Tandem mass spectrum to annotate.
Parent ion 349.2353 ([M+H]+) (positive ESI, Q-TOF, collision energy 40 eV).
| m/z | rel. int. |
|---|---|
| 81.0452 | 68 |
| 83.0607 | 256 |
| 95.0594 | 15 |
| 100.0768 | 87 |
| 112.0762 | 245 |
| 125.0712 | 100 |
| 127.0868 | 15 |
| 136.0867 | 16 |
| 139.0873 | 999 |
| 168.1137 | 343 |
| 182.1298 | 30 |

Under [M+H]+, neutral M equals 349.2353 - 1.0073 = 348.2280 Da.
For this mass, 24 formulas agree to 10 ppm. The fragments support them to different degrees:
C14H29FN6O3 -1.4 ppm, 99%
C17H28N6O2 +1.9 ppm, 100%
C17H33FN2O2S +9.6 ppm, 100%
Parsimony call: C17H28N6O2 (+1.9 ppm, RDBE 7) beats C17H33FN2O2S, which covers the fragments equally but needs more heteroatom kinds.
How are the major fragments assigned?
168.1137 C8H14N3O+, loss of C9H15N3O
139.0873 C7H11N2O+, loss of C10H18N4O
125.0712 C6H9N2O+, loss of C11H20N4O
112.0762 C6H10NO+, loss of C11H19N5O
100.0768 C5H10NO+, loss of C12H19N5O; methylene-morpholinium
83.0607 C4H7N2+, loss of C13H22N4O2
81.0452 C4H5N2+, loss of C13H24N4O2
Rough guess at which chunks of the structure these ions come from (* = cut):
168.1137 *CNCc1cnn(CCOC)c1
139.0873 *Cc1cnn(CCOC)c1
125.0712 *c1cnn(CCOC)c1
112.0762 *CC1OCCN(C)C1*
This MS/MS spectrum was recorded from COCCn1cc(CNCC2OCCN(C)C2c2cncn2C)cn1, which has the formula C17H28N6O2.
